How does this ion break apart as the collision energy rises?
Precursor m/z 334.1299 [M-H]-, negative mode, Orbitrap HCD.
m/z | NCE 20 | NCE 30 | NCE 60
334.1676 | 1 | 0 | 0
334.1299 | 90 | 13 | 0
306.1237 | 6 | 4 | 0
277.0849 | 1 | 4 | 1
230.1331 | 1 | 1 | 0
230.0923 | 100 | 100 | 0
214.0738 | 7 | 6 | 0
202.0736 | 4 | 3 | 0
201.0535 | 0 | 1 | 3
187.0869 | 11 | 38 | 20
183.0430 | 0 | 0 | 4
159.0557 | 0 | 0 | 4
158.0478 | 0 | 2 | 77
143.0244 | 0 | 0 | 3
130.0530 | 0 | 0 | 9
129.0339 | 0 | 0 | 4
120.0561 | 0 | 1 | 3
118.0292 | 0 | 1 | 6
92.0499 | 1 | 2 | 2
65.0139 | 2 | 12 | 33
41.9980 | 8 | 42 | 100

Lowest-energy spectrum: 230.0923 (C12H12N3O2-) on top. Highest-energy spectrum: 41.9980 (CNO-) on top.
{"formula": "C18H17N5O2", "smiles": "n1[nH]c(C(=O)NN=Cc2cccnc2)cc1-c1cccc(OCC)c1"}
